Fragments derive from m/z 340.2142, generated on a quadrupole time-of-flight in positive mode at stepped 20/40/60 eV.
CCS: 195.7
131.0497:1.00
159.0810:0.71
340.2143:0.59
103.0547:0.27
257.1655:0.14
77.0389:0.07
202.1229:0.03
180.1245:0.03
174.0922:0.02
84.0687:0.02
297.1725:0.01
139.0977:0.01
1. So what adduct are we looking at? [M+H]+
2. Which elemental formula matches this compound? C19H25N5O
3. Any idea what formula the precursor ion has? C19H26N5O+
4. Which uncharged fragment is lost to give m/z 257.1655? C3H5N3
5. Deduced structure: Cc1nc(CN2CCN(C(=O)c3ccc(C4CCC4)cc3)CC2)n[nH]1
6. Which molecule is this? 1-(4-cyclobutylbenzoyl)-4-[(5-methyl-1H-1,2,4-triazol-3-yl)methyl]piperazine
